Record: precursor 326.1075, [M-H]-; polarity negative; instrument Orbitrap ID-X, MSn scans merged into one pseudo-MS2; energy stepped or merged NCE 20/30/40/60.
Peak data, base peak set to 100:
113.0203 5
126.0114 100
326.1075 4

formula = C18H18ClN3O
smiles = Cc1cc2cc(CNC(=O)Nc3ccc(Cl)cc3)ccc2n1C
